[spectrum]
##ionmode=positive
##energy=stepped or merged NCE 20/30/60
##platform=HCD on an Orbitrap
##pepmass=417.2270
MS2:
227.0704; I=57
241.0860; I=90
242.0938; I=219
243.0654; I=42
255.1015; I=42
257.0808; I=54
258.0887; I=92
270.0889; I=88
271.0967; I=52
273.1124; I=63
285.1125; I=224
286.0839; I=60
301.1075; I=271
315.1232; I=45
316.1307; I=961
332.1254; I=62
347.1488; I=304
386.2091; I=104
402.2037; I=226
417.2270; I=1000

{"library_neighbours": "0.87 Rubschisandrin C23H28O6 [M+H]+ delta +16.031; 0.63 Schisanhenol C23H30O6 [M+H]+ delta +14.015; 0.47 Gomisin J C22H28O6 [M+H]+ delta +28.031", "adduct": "[M+H]+", "neutral_mass": "416.2199", "candidate_formulas": "C18H25FN10O (+0.1 ppm), C24H32O6 (-0.4 ppm), C25H28N4O2 (-3.6 ppm), C13H34ClN8O3P (+4.1 ppm), C18H33F4N2O2P (-4.5 ppm); 48 CHNOPSFCl formulas within 5 ppm", "formula": "C24H32O6", "fragments": "347.1488 C19H23O6+, 316.1307 C18H20O5+, 301.1075 C17H17O5+", "class": "Hydrolyzable tannins", "np_class": "Shikimates and Phenylpropanoids; Lignans", "smiles": "COc1cc2c(c(OC)c1OC)-c1c(cc(OC)c(OC)c1OC)CC(C)C(C)C2", "name": "schisandrin A", "main_genus": "Schisandra"}
